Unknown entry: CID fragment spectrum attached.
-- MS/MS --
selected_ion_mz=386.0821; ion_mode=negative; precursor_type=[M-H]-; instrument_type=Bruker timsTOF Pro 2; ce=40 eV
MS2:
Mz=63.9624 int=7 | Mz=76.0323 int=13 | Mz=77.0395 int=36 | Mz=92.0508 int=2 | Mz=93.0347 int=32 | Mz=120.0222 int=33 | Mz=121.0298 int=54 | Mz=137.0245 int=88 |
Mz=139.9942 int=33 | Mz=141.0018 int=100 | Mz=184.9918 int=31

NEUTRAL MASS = 387.0889
PRECURSOR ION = C18H16N3O5S-
FRAGMENTS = 141.0018 C6H5O2S-; 139.9942 C4H2N3OS-; 121.0298 C7H5O2-; 93.0347 C6H5O-; 77.0395 C6H5-
FORMULA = C18H17N3O5S
RDBE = 12
GROUPS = carboxylic acid; aniline nitrogen; sulfonamide; benzene ring; pyrazole
SMILES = Cc1c(NS(=O)(=O)c2ccc(C(=O)O)cc2)c(=O)n(-c2ccccc2)n1C
